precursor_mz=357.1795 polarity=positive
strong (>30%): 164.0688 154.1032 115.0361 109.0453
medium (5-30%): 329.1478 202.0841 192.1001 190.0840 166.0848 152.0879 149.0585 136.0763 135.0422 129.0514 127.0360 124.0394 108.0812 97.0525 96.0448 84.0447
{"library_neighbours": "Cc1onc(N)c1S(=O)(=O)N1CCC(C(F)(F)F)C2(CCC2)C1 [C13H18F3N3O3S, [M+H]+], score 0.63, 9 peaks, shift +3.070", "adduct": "[M+H]+", "neutral_mass": "356.1712", "candidate_formulas": "C16H28F3O3P (-1.7 ppm), C18H23F3N2O2 (+3.0 ppm), C23H26ClF (+4.3 ppm), C13H21F5N6 (-7.2 ppm); 59 CHNOPSFCl formulas within 10 ppm", "formula": "C18H23F3N2O2", "fragments": "192.1001 C9H13F3N+, 164.0688 C7H9F3N+, 109.0453 C7H6F+, 97.0525 C5H7NO+, 84.0447 C4H6NO+", "groups": "amide, piperidine, trifluoromethyl", "smiles": "Cc1nc(CC2CC2)oc1C(=O)N1CCC(C(F)(F)F)C2(CCC2)C1", "instrument": "Bruker timsTOF Pro 2", "collision_energy": "60 eV", "ccs": "185.7"}
